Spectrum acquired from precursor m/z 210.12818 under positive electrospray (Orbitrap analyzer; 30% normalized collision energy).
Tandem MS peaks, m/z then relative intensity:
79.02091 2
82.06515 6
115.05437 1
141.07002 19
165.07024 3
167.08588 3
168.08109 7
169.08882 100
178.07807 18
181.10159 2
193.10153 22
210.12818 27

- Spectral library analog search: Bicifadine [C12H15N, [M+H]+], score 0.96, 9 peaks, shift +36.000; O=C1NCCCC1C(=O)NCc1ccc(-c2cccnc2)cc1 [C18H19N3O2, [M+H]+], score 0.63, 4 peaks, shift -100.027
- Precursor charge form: [M+H]+
- What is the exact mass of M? 209.1204
- Which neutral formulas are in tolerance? C15H15N (+2.2 ppm), C12H16FNO (-3.3 ppm), C5H13F2N7 (+4.1 ppm)
- Which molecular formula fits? C15H15N
- Assigned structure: c1ccc2cc(C34CNCC3C4)ccc2c1
- Name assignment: Centanafadine
